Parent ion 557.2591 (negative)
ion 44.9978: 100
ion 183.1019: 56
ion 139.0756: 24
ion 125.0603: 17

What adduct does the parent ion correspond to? [M+HCOO]-
Suggest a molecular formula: C26H40O10
So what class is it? Lipids and lipid-like molecules / Saccharolipids
Origin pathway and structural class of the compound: Terpenoids / Sesquiterpenoids
Structural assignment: CC(C)(O)C1CC=C(C(=O)OCC2OC(OC(=O)C3=CCC(C(C)(C)O)CC3)C(O)C(O)C2O)CC1
Identity: Cuniloside B
Organism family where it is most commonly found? Myrtaceae
Instrument: Orbitrap ID-X
CE: NCE 60
